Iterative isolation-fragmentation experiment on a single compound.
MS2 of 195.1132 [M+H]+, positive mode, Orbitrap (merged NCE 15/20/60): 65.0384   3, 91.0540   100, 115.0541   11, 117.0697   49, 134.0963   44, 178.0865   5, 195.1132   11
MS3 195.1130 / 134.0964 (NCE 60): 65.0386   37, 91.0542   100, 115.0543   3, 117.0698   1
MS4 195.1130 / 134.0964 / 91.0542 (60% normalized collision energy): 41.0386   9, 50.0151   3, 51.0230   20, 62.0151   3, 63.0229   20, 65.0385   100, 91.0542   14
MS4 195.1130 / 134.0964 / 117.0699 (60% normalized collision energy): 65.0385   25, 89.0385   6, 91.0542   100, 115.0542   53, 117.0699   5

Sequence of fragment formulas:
C10H15N2O2+, minus CH3NO2 gives C9H12N+, minus C2H5N gives C7H7+
C10H15N2O2+, minus CH3NO2 gives C9H12N+, minus H3N gives C9H9+
FORMULA	C10H14N2O2
SMILES	NC(=O)OCC(N)Cc1ccccc1
NAME	Solriamfetol
